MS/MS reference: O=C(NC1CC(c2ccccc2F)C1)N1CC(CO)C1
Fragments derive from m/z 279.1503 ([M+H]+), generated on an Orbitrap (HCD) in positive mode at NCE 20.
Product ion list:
+++ above 30% of base peak:
88.075 [C4H10NO+]	279.150 [C15H20FN2O2+]
++ 5-30%:
114.055 [C5H8NO2+]	131.081 [C5H11N2O2+]	149.076 [C10H10F+]
+ below 5%:
58.029 [C2H4NO+]	84.044 [C4H6NO+]
